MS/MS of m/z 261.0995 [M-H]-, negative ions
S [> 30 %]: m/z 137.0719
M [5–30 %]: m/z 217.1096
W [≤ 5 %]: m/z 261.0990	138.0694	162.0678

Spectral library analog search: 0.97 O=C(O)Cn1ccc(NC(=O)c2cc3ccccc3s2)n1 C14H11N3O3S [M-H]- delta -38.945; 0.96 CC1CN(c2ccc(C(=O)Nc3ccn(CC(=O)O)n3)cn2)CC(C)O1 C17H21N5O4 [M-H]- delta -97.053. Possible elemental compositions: C12H14N4O3 (+0.7 ppm), C8H18F3N2O2P (+3.7 ppm), C10H19N2O4P (-5.6 ppm), C12H14F4N2 (-9.7 ppm); 16 CHNOPSFCl formulas within 10 ppm. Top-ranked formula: C12H14N4O3. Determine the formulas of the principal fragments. 217.1096 C11H13N4O-, 137.0719 C7H9N2O-. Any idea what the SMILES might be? Cc1ccc(C(=O)Nc2ccn(CC(=O)O)n2)n1C. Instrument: Bruker timsTOF Pro 2. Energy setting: 20 eV. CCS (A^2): 168.4.
